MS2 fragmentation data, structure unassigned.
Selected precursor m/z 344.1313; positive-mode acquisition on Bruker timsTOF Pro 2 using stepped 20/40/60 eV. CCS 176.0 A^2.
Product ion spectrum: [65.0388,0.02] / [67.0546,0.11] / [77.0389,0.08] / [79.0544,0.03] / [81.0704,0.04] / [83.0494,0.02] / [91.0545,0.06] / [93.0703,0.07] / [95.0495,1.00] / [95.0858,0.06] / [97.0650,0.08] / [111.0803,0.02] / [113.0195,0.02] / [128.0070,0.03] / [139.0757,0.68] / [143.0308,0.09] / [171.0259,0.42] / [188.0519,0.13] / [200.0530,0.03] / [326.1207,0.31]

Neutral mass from [M+H]+: 344.1313 - 1.0073 = 343.1240 Da.
Elemental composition C16H19F2NO5 (+2.6 ppm, RDBE 7), picked from 64 formulas within 10 ppm.
Going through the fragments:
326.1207 C16H18F2NO4+, loss of water (H2O)
188.0519 C8H8F2NO2+, loss of C8H12O3
171.0259 C8H5F2O2+, loss of C8H15NO3
143.0308 C7H5F2O+, loss of C9H15NO4
139.0757 C8H11O2+, loss of C8H9F2NO3
95.0495 C6H7O+, loss of C10H13F2NO4
67.0546 C5H7+, loss of C11H13F2NO5
Structure: COc1ccc(F)c(C(=O)NCC(C(=O)O)C2CCOCC2)c1F (C16H19F2NO5).
